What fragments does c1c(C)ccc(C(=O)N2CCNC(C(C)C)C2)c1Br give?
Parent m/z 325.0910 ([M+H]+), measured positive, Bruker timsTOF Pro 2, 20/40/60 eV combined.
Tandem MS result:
strong (>30%): 196.960
medium (5-30%): 89.039 90.047 168.965 240.002 325.092
